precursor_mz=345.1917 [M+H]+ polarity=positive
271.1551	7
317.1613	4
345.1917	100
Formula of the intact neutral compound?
C18H24N4O3
Precursor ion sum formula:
C18H25N4O3+
Name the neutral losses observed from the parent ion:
C2H4 (ethylene) to 317.1613
Please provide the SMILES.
CCOC(=O)CN1CCC(c2nn(C)c(=O)n2-c2ccccc2)CC1
Which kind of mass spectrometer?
Orbitrap ID-X
Which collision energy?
20% (normalized)
